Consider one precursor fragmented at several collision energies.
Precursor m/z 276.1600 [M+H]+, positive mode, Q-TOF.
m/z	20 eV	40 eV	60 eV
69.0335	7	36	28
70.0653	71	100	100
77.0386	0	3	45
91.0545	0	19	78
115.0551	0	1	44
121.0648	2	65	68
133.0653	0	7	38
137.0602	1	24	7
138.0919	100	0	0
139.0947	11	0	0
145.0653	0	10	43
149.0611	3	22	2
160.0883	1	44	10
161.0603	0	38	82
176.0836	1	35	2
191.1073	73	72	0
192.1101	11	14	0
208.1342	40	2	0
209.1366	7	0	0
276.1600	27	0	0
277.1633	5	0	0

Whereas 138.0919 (C8H12NO+) is the most intense fragment under gentle conditions, 70.0653 (C4H8N+) prevails under harsh ones.
1. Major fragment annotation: 208.1342 C12H18NO2+; 191.1073 C12H15O2+; 176.0836 C11H12O2+; 161.0603 C10H9O2+; 160.0883 C11H12O+; 149.0611 C9H9O2+; 145.0653 C10H9O+; 138.0919 C8H12NO+
2. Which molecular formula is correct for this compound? C16H21NO3
3. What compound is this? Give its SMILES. COc1ccc(OC)c(C2CCCN2C(=O)C2CC2)c1
